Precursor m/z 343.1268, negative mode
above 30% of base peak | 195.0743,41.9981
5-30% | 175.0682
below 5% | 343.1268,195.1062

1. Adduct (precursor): [M-H]-
2. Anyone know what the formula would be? C16H19F3N2O3
3. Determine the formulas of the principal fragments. 41.9981 CNO-
4. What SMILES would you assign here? O=C(O)C(CNC(=O)N1CCC(C(F)(F)F)CC1)c1ccccc1
5. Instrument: Orbitrap ID-X
6. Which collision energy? NCE 20
